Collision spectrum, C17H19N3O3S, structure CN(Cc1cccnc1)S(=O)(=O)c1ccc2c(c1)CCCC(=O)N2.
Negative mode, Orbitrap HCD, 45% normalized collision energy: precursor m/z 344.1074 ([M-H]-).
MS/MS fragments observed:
• 135.0321: 10
• 147.0324: 10
• 159.0683: 98
• 160.0636: 10
• 162.0553: 38
• 175.0632: 100
• 344.1074: 11
